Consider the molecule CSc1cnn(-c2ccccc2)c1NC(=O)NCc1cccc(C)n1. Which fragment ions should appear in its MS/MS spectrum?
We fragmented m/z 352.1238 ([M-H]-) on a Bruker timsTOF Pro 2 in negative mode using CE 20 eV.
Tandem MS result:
<data>
<peak mass="204.060" y="100" label="C10H10N3S-"/>
<peak mass="189.037" y="83"/>
<peak mass="352.124" y="67" label="C18H18N5OS-"/>
<peak mass="337.101" y="5" label="C17H15N5OS-"/>
<peak mass="147.056" y="3" label="C8H7N2O-"/>
<peak mass="309.118" y="3"/>
</data>
